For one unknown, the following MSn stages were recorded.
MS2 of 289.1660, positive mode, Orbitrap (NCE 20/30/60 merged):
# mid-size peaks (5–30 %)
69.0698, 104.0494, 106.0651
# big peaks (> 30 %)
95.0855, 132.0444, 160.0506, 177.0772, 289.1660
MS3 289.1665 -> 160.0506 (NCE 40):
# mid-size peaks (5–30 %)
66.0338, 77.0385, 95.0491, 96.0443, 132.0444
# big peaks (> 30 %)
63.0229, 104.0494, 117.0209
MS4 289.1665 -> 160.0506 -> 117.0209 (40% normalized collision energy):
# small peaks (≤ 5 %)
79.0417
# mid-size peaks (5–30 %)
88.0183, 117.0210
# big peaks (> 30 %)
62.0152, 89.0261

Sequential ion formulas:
C15H21N4O2+ -(C7H15NO)-> C8H6N3O+ -(CH3N2)-> C7H3NO+
1. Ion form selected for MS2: [M+H]+
2. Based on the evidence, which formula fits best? C15H20N4O2
3. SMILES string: Cn1nnc2cc(C(=O)NC3CCOC(C)(C)C3)ccc21
